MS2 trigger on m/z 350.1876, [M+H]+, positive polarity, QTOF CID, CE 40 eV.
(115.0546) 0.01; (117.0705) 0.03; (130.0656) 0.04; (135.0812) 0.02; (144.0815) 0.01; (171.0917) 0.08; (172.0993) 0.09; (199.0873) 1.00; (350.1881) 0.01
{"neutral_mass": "349.1790", "formula": "C21H23N3O2", "smiles": "Cc1cc(C)n(-c2ccc(C(=O)N3CCCC3c3ccc(C)o3)cc2)n1"}
